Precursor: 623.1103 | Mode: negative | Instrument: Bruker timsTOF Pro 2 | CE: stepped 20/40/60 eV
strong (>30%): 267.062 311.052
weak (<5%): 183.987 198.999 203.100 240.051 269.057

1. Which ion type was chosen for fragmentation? [2M-H]-
2. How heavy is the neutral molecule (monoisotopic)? 312.0580
3. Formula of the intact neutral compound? C13H13FN2O4S
4. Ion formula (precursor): C26H25F2N4O8S2-
5. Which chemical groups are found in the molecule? carboxylic acid, nitrile, sulfonamide, benzene ring, pyrrolidine, aryl fluoride
6. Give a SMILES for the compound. Fc1ccc(S(=O)(=O)N2CCC(C)(C(=O)O)C2)c(C#N)c1
